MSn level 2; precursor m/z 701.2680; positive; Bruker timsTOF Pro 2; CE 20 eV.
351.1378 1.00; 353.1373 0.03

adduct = [2M+H]+
formula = C17H22N2O4S
